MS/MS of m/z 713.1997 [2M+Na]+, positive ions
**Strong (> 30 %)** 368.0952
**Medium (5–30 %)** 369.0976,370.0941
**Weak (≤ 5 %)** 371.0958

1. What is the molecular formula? C15H20FNO5S
2. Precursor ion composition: C30H40F2N2NaO10S2+
3. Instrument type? Bruker timsTOF Pro 2
4. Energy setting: 40 eV
5. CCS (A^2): 249.1
